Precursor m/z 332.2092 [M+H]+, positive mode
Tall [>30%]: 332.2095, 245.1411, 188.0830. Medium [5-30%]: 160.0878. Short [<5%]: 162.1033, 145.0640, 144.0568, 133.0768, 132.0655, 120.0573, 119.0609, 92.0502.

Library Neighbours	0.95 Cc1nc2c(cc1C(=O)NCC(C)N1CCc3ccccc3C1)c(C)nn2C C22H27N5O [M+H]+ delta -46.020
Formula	C17H25N5O2
Fragments	245.1411 C13H17N4O+; 188.0830 C10H10N3O+; 160.0878 C9H10N3+; 92.0502 C6H6N+
Rdbe	8
Smiles	Cc1nc2c(cc1C(=O)NCC(C)N1CCOCC1)c(C)nn2C
Instrument	Bruker timsTOF Pro 2
Collision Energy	20/40/60 eV combined
Ccs	183.7
